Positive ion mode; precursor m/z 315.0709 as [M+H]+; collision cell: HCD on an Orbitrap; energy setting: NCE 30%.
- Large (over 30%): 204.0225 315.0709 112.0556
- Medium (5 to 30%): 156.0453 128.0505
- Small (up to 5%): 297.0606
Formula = C15H11FN4OS
Fragments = 204.0225 C9H6N3OS+, 112.0556 C6H7FN+
Rdbe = 12
Smiles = Cc1cnc(C(=O)Nc2nc(-c3ccccn3)cs2)c(F)c1
